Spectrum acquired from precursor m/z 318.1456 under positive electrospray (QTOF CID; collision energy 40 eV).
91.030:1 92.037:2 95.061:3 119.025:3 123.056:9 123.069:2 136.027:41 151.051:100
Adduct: [M+H]+
Candidate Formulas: C17H15N7 (-1.8 ppm), C16H19N3O4 (+2.4 ppm), C10H21F2N3O6 (-4.8 ppm), C16H22ClF2NO (+8.0 ppm); 41 CHNOPSFCl formulas within 10 ppm
Formula: C16H19N3O4
Precursor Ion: C16H20N3O4+
Smiles: COc1ncccc1NC(=O)N1CCOC(c2ccc(C)o2)C1
Name: N-(2-methoxypyridin-3-yl)-2-(5-methylfuran-2-yl)morpholine-4-carboxamide
